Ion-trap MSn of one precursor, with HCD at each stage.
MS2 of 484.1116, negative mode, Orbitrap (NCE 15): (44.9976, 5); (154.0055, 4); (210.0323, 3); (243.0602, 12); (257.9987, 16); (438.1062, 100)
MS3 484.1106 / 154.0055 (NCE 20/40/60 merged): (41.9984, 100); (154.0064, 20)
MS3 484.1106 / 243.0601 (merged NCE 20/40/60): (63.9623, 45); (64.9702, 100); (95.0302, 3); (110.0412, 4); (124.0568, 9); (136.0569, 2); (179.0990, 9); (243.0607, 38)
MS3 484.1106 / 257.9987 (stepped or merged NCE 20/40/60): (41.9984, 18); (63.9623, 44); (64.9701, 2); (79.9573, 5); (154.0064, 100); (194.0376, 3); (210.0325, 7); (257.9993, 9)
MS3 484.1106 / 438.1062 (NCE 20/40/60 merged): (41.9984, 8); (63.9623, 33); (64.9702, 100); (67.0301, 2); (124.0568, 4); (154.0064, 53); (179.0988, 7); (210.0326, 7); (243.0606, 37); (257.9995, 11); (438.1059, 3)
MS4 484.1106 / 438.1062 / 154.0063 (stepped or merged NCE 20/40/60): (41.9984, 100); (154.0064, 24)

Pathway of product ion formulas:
C21H24ClFN3O5S-, minus C8H13ClFNO4 gives C13H11N2OS-
C21H24ClFN3O5S-, minus CH2O2 gives C20H22ClFN3O3S-, minus C13H17FN2O2S gives C7H5ClNO-
Adduct	[M+HCOO]-
Formula	C20H23ClFN3O3S
Smiles	O=C(NCCCS(=O)(=O)N1CCN(c2ccc(F)cc2)CC1)c1ccc(Cl)cc1
